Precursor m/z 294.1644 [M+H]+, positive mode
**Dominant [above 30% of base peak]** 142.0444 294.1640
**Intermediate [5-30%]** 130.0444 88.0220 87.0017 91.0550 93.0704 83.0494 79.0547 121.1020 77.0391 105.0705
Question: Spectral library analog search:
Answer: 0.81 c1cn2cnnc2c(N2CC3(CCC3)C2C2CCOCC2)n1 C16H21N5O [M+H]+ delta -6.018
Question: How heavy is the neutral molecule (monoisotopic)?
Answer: 293.1562
Question: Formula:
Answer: C15H23N3OS
Question: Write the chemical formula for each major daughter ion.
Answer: 142.0444 C5H8N3S+, 130.0444 C4H8N3S+, 87.0017 C2H3N2S+
Question: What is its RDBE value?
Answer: 6
Question: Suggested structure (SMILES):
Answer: C1N(c2nc(CC)ns2)C(C2CCOCC2)C12CCC2
Question: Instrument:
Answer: Bruker timsTOF Pro 2
Question: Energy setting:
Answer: stepped 20/40/60 eV
Question: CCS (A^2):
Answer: 166.2
